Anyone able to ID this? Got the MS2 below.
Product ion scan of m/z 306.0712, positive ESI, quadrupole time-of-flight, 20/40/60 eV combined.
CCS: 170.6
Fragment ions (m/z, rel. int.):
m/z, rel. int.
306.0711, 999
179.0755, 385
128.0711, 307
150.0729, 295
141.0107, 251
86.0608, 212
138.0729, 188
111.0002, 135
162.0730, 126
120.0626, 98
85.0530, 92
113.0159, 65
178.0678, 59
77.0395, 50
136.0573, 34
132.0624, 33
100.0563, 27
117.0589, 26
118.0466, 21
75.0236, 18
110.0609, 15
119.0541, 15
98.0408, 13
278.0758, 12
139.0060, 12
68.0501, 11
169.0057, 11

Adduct [M+H]+ -> M = 306.0712 - 1.0073 = 305.0639 Da
Mass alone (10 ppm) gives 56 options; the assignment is C13H14ClF2NO3, error +2.9 ppm, RDBE 6.
Which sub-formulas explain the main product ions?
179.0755 C7H11F2NO2+, loss of C6H4ClO
150.0729 C6H10F2NO+, loss of C7H5ClO2
141.0107 C7H6ClO+, loss of C6H9F2NO2
128.0711 C6H10NO2+, loss of C7H5ClF2O
86.0608 C4H8NO+, loss of C9H7ClF2O2
Name: 2-(4-chlorophenoxy)-1-[3-(difluoromethyl)-3-hydroxypyrrolidin-1-yl]ethan-1-one; Formula: C13H14ClF2NO3; SMILES: FC(F)C1(O)CCN(C(=O)COc2ccc(Cl)cc2)C1
